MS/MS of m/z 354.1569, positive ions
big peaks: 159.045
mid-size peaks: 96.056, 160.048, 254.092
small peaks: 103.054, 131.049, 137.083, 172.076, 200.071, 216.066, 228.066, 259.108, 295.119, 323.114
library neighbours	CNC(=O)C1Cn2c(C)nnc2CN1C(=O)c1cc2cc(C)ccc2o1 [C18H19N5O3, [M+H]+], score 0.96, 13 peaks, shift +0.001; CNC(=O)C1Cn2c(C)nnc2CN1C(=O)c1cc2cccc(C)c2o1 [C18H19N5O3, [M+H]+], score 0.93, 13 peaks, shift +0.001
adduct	[M+H]+
formula	C18H19N5O3
fragments	254.092 C14H12N3O2+; 200.071 C12H10NO2+; 159.045 C10H7O2+; 131.049 C9H7O+; 96.056 C4H6N3+
smiles	CNC(=O)C1Cn2c(C)nnc2CN1C(=O)c1coc2c(C)cccc12
instrument	Bruker timsTOF Pro 2
collision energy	40 eV
ccs	185.9
